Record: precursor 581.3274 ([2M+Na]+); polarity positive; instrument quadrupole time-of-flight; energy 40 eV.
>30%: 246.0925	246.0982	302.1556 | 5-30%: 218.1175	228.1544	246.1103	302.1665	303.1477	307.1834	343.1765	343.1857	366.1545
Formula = C13H21N5O2
Smiles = CCN1CC(C(=O)Nc2ncnn2C(C)(C)C)CC1=O
